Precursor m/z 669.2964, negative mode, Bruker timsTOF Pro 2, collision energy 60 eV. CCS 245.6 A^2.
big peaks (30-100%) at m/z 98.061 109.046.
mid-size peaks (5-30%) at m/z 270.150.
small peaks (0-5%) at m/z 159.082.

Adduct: [2M-H]-
Formula: C18H22FNO4
Smiles: O=C(O)C1(C(=O)N2CCC(O)(Cc3ccccc3F)CC2)CCC1
